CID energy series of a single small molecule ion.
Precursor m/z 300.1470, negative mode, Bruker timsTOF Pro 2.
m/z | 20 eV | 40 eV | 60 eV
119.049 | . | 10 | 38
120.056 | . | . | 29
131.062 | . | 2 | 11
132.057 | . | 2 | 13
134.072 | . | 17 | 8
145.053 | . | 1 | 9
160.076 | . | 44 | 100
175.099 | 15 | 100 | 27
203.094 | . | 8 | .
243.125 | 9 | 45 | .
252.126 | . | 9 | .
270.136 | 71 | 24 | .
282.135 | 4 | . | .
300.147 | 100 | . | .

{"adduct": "[M-H]-", "fragments": "270.136 C14H16N5O-; 243.125 C13H15N4O-; 175.099 C9H11N4-; 134.072 C7H8N3-; 132.057 C7H6N3-; 120.056 C6H6N3-", "formula": "C15H19N5O2", "smiles": "Cc1nn(C)c(C)c1-c1cc(C(=O)NC2C3COCC32)[nH]n1"}
